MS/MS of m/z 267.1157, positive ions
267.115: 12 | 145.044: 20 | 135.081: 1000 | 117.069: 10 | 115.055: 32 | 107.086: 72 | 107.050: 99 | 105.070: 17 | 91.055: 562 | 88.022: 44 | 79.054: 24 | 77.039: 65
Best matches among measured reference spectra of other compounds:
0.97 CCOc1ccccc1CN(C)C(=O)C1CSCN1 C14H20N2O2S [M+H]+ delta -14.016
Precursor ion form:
[M+H]+
Which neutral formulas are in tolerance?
C13H18N2O2S (-1.8 ppm), C11H12F2N6 (-2.7 ppm), C21H14 (-4.2 ppm), C11H17F3N2S (+7.4 ppm), C12H23ClO2S (-8.7 ppm); 22 CHNOPSFCl formulas within 10 ppm
Formula:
C13H18N2O2S
Major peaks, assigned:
135.081 C9H11O+, 107.050 C7H7O+, 91.055 C7H7+
Identify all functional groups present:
amide, secondary amine, thioether, benzene ring
Inferred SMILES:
CCOc1ccccc1CNC(=O)C1CSCN1
Assigned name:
N-[(2-ethoxyphenyl)methyl]-1,3-thiazolidine-4-carboxamide
Instrument:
Bruker timsTOF Pro 2
Which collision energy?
stepped 20/40/60 eV
CCS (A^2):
159.5
